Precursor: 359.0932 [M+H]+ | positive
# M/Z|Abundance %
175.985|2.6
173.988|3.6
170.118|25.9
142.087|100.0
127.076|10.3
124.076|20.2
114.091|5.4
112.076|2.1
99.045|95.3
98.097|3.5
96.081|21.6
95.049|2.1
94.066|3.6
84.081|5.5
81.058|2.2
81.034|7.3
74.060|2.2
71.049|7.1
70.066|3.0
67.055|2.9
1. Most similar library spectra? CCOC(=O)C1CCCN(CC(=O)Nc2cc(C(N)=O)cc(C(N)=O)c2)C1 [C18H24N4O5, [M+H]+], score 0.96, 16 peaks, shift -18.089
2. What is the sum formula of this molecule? C16H20Cl2N2O3
3. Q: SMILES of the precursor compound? CCOC(=O)C1CCCN(CC(=O)Nc2cc(Cl)ccc2Cl)C1
4. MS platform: Bruker timsTOF Pro 2
5. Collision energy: 60 eV
6. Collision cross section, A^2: 188.5
